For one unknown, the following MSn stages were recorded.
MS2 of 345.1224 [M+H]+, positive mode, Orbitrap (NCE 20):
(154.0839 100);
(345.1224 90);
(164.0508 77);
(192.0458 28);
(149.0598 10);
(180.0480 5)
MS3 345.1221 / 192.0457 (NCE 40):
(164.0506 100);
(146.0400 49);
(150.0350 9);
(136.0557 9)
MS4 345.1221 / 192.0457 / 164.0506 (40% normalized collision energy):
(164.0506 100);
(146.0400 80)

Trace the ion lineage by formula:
C16H17F4N2O2+, minus C6H10F3N gives C10H7FNO2+, minus CO gives C9H7FNO+
Proposed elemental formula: C16H16F4N2O2
Translate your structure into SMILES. O=C1Nc2ccc(F)cc2C1CC(=O)N1CCCC(C(F)(F)F)C1
